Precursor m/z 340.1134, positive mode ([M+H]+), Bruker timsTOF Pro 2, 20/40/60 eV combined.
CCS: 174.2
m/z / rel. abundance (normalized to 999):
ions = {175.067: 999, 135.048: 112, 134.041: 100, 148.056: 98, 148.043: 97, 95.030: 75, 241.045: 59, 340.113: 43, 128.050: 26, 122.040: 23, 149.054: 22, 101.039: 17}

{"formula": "C15H18FN3O3S", "smiles": "CCNC(=O)CCS(=O)(=O)Cc1ccn(-c2cccc(F)c2)n1"}
